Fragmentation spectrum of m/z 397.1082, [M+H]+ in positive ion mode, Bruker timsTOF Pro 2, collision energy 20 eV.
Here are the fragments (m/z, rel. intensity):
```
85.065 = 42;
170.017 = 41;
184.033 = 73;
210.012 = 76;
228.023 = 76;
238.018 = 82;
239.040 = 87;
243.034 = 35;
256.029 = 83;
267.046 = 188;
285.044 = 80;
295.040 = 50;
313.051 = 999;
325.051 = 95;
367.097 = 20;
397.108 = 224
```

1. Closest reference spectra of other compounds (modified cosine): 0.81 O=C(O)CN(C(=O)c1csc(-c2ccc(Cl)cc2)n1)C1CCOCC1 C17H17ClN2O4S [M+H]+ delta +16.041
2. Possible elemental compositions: C17H18ClFN4O4 (+2.2 ppm), C13H23Cl2N6O2P (+3.0 ppm), C17H19Cl2FN6 (-5.8 ppm); 202 CHNOPSFCl formulas within 10 ppm
3. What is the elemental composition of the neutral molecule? C17H18ClFN4O4
4. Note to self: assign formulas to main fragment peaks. 325.051 C13H11ClFN4O3+, 313.051 C12H11ClFN4O3+, 238.018 C10H6ClFN3O+, 85.065 C5H9O+
5. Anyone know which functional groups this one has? carboxylic acid; amide; benzene ring; aryl fluoride; aryl chloride
6. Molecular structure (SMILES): Cc1c(C(=O)N(CC(=O)O)C2CCOCC2)nnn1-c1ccc(F)c(Cl)c1
7. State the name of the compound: 2-{1-[1-(3-chloro-4-fluorophenyl)-5-methyl-1H-1,2,3-triazol-4-yl]-N-(oxan-4-yl)formamido}acetic acid
